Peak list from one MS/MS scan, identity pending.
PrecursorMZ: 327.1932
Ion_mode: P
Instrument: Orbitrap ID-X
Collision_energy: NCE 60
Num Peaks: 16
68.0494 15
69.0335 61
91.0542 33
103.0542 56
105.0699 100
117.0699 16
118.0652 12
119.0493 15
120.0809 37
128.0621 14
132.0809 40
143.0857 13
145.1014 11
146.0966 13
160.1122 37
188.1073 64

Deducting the [M+H]+ adduct from the precursor gives 327.1932 - 1.0073 = 326.1859 Da.
Entry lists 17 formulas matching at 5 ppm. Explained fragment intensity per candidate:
C17H22N6O +1.3 ppm, 100%
C14H23FN6O2 -2.2 ppm, 100%
C15H27N4O2P -3.8 ppm, 100%
C16H27ClN4O -4.3 ppm, 83%
Result: C17H22N6O (+1.3 ppm, RDBE 10). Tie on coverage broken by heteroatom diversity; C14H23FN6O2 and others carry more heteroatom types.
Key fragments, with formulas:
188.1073 C12H14NO+, loss of C5H9N5
132.0809 C9H10N+, loss of C8H13N5O
105.0699 C8H9+, loss of C9H14N6O
103.0542 C8H7+, loss of C9H16N6O
69.0335 C4H5O+, loss of C13H18N6
Correct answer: CN(c1nnnn1Cc1ccc(CN2CCCC2=O)cc1)C1CC1 with formula C17H22N6O
